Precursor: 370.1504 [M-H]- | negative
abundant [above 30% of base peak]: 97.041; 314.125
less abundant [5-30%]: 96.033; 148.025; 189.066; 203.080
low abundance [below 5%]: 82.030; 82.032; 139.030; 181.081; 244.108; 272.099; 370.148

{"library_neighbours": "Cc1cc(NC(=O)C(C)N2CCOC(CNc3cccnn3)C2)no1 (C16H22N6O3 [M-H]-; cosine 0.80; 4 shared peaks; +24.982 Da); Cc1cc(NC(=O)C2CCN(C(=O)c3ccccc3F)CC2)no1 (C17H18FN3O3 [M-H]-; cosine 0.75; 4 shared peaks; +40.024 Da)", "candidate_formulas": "C16H20F3N5O2 (+2.1 ppm), C18H21N5O4 (-4.5 ppm), C22H18FN5 (+8.2 ppm), C14H29NO8S (-10.0 ppm); 72 CHNOPSFCl formulas within 10 ppm", "formula": "C16H20F3N5O2", "fragments": "314.125 C13H15F3N5O-, 203.080 C9H10F3N2-, 189.066 C10H9N2O2-", "smiles": "Cc1cc(NC(=O)CN(C)CC2CCc3nc(C(F)(F)F)cn3C2)no1", "instrument": "Bruker timsTOF Pro 2", "collision_energy": "40 eV", "ccs": "188.2"}
